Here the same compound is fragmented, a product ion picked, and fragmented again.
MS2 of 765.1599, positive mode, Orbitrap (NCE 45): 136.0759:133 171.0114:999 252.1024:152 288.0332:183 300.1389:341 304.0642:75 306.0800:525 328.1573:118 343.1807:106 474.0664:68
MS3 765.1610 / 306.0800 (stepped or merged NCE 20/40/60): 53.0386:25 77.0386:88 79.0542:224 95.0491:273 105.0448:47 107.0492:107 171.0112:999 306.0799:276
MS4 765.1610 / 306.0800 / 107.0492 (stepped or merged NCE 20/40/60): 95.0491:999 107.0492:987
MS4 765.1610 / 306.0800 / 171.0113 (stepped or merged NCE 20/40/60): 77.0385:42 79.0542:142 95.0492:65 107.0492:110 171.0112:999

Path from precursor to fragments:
C37H37N2O10S3+, minus C22H21NO6S2 gives C15H16NO4S+, minus C8H9NO gives C7H7O3S+
Q: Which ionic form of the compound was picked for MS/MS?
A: [M]+
Q: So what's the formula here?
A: C37H37N2O10S3+
Q: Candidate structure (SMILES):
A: CCN(Cc1cccc(S(=O)(=O)O)c1)c1ccc(C(=C2C=CC(=[N+](CC)Cc3cccc(S(=O)(=O)O)c3)C=C2)c2ccc(O)cc2S(=O)(=O)O)cc1
